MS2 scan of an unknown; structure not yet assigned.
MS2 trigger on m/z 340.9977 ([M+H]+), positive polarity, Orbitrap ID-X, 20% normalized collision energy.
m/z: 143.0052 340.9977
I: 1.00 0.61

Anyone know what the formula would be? C14H10ClFN2OS2. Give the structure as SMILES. Cn1c(SCc2c(F)cccc2Cl)nc2ccsc2c1=O.
